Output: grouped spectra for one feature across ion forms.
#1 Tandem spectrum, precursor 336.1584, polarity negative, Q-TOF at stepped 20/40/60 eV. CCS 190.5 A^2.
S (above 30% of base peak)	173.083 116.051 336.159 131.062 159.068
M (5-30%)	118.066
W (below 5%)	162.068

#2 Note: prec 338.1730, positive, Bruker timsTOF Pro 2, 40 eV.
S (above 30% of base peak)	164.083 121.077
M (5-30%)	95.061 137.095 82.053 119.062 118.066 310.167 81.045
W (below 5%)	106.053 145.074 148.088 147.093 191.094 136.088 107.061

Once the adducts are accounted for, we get 337.1657 from 336.1584 as [M-H]-, 337.1657 from 338.1730 as [M+H]+.
1. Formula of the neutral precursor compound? C17H19N7O
2. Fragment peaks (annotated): from the [M+H]+ precursor, 164.083 C8H10N3O+, 121.077 C7H9N2+, 119.062 C7H7N2+, 95.061 C5H7N2+, 82.053 C4H6N2+
3. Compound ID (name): N-{5H,6H,7H,8H-imidazo[1,2-a]pyridin-6-yl}-2-[5-(4-methylphenyl)-2H-1,2,3,4-tetrazol-2-yl]acetamide
4. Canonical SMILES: Cc1ccc(-c2nnn(CC(=O)NC3CCc4nccn4C3)n2)cc1
